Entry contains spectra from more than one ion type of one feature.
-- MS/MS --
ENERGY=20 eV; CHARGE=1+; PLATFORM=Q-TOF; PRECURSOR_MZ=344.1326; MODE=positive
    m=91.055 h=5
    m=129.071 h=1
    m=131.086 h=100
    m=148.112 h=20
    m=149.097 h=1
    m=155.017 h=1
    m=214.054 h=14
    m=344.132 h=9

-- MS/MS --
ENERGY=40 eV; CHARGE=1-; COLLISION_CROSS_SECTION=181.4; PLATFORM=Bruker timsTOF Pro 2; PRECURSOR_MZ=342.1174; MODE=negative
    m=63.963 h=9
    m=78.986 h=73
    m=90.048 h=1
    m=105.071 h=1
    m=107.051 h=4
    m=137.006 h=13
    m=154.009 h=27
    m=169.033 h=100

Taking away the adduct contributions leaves 343.1253 from 344.1326 as [M+H]+; 343.1247 from 342.1174 as [M-H]-.
{"formula": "C19H21NO3S", "fragments": "from the [M-H]- precursor, 169.033 C8H9O2S-; 154.009 C7H6O2S-; 137.006 C7H5OS-; 78.986 CH3O2S-; 63.963 O2S-", "smiles": "Cc1ccccc1S(=O)(=O)CC(=O)NC(c1ccccc1)C1CC1"}
